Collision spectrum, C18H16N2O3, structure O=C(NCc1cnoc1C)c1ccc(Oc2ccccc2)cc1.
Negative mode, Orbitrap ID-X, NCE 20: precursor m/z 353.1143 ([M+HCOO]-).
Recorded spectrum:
**+++ [30-100%]** 44.9976, 82.0291, 212.0704
**++ [5-30%]** 94.0290, 307.1074 [C18H15N2O3-]
**+ [0-5%]** 41.9980 [CNO-]
